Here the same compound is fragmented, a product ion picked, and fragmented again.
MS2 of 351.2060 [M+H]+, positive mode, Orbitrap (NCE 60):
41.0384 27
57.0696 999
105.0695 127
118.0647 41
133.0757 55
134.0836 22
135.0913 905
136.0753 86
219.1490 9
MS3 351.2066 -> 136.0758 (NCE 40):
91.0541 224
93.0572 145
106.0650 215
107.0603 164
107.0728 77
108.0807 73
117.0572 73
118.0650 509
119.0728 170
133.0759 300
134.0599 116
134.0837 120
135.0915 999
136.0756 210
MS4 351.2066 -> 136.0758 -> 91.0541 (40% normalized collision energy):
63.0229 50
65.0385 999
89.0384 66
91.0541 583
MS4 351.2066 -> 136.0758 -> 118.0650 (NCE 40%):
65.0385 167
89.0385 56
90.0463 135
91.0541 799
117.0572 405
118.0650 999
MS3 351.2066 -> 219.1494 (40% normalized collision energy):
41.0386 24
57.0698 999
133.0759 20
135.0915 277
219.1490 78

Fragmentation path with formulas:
C22H27N2O2+ -(C14H17NO)-> C8H10NO+ -(CH3NO)-> C7H7+
C22H27N2O2+ -(C14H17NO)-> C8H10NO+ -(H2O)-> C8H8N+
C22H27N2O2+ -(C9H8O)-> C13H19N2O+
- Elemental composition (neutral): C22H26N2O2
- Best-matching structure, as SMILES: Cc1cccc(CC(=O)Nc2ccc3c(c2)N(C(=O)C(C)(C)C)CC3)c1
